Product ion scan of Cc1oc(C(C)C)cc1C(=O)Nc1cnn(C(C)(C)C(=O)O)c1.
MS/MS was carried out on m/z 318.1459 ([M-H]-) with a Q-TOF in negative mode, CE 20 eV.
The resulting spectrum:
318.1461 100
274.1555 70
258.1256 4
247.1448 63
232.1090 16
231.1497 13
231.1012 4
218.1051 2
204.0915 2
166.0870 3
123.0814 3
CCS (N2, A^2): 189.7
